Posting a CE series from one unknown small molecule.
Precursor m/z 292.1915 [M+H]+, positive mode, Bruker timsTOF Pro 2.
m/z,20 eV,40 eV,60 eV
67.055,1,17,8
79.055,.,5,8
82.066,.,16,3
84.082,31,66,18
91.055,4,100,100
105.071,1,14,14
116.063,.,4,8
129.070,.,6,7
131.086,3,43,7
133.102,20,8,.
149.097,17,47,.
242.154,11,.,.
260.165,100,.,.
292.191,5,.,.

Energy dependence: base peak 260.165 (C16H22NO2+) at low CE -> 91.055 (C7H7+) at high CE.
1. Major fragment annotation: 260.165 C16H22NO2+, 242.154 C16H20NO+, 149.097 C10H13O+, 133.102 C10H13+, 131.086 C10H11+, 105.071 C8H9+, 91.055 C7H7+, 84.082 C5H10N+
2. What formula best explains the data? C17H25NO3
3. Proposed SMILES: COC1(CNC(=O)C(C)(O)C(C)c2ccccc2)CCC1
4. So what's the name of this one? 2-hydroxy-N-[(1-methoxycyclobutyl)methyl]-2-methyl-3-phenylbutanamide
